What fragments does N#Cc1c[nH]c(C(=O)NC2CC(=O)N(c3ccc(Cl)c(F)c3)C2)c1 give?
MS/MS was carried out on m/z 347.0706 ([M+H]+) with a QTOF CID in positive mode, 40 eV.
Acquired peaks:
[135.0482,3] (C8H6FN+)
[148.0562,21] (C9H7FN+)
[149.0636,18] (C9H8FN+)
[156.0016,20] (C7H4ClFN+)
[170.0174,3] (C8H6ClFN+)
[177.0589,8]
[184.0329,26] (C9H8ClFN+)
[212.0276,100] (C10H8ClFNO+)
Collision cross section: 187.6
